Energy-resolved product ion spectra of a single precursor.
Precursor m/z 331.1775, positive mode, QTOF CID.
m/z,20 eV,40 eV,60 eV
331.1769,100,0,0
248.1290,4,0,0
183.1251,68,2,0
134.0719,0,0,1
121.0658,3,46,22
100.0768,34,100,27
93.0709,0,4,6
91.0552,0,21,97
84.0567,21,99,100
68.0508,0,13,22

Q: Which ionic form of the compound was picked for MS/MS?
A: [M+H-H2O]+
Q: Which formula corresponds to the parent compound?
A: C17H24N4O4
Q: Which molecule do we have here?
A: N-(2-ethoxypyridin-3-yl)-4-(oxolane-2-carbonyl)piperazine-1-carboxamide
Q: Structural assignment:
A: CCOc1ncccc1NC(=O)N1CCN(C(=O)C2CCCO2)CC1
